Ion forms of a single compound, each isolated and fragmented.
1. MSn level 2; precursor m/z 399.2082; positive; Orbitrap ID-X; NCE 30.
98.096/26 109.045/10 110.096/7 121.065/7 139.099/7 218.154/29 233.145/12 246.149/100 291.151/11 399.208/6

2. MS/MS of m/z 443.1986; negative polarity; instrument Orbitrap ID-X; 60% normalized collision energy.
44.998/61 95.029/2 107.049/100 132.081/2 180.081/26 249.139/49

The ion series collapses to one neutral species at 398.2009 from 399.2082 as [M+H]+, 398.2004 from 443.1986 as [M+HCOO]-.
Formula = C23H27FN2O3
Smiles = Cc1cccc(OCC(=O)N2CCCC(C)(C(=O)NCc3cccc(F)c3)C2)c1
Name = N-[(3-FLUOROPHENYL)METHYL]-3-METHYL-1-[2-(3-METHYLPHENOXY)ACETYL]PIPERIDINE-3-CARBOXAMIDE
